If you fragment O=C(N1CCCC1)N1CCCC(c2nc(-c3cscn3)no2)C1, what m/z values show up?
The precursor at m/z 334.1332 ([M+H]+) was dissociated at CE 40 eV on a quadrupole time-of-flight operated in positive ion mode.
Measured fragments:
# high, 30-100%
98.0607 [C5H8NO+] / 151.9918 [C5H2N3OS+]
# mid, 5-30%
94.0658 [C6H8N+] / 123.9968 [C4H2N3S+] / 138.0126 [C5H4N3S+] / 192.0597 [C9H10N3S+] / 235.0650 [C10H11N4OS+]
# low, 0-5%
164.0282 [C7H6N3S+]
CCS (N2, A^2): 175.3
